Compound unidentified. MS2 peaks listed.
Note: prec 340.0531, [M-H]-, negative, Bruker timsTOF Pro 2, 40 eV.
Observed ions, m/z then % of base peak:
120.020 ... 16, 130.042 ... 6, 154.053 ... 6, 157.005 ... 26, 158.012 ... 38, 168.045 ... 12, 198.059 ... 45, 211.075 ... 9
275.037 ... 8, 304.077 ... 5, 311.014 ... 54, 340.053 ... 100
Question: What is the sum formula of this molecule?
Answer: C14H16ClN3O3S
Question: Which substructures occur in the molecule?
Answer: aniline nitrogen; sulfonamide; benzene ring; aryl chloride
Question: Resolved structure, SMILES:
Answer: CCCc1ccc(S(=O)(=O)Nc2cnn(C)c(=O)c2Cl)cc1
